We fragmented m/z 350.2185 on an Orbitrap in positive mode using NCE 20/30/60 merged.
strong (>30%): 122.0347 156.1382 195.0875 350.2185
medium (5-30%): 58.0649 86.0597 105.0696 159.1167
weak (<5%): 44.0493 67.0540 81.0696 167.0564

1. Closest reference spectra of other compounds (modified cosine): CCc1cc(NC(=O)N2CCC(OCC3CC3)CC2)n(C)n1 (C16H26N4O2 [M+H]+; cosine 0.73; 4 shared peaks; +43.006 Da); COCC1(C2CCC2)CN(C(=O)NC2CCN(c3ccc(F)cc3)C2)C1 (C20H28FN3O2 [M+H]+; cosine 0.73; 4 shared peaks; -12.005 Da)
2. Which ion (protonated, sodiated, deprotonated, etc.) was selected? [M+H]+
3. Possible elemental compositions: C17H27N5O3 (-0.5 ppm), C17H35NO2S2 (+0.9 ppm), C11H28N9O2P (+2.5 ppm), C17H30ClF2N3 (+4.6 ppm); 9 CHNOPSFCl formulas within 5 ppm
4. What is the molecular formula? C17H27N5O3
5. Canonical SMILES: CN(C)C(=O)Cn1ccc(NC(=O)N2CCC3(CCOCC3)CC2)n1
